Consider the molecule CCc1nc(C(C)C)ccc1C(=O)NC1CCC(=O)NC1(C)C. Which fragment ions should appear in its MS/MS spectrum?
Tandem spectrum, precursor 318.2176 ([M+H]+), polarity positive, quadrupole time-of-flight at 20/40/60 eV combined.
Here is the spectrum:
132.0813 178 C9H10N+
133.0887 215 C9H11N+
148.1125 267 C10H14N+
160.0761 96 C10H10NO+
161.0839 82 C10H11NO+
176.1076 999 C11H14NO+
193.1338 90 C11H17N2O+
318.2180 798 C18H28N3O2+
